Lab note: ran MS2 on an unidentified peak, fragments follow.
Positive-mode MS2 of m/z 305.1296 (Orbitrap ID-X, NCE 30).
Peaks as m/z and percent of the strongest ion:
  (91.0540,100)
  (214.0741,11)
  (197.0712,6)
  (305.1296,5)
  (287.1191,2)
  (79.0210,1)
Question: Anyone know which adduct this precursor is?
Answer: [M+H]+
Question: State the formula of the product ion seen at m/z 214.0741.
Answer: C12H10N2O2+
Question: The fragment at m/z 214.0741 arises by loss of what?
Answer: C7H7
Question: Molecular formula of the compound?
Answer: C19H16N2O2
Question: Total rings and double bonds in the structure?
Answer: 13
Question: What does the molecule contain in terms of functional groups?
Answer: alcohol; benzene ring; furan; pyrazole
Question: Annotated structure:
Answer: OCc1ccc(-c2nn(Cc3ccccc3)c3ccccc23)o1
Question: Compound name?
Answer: yc-1
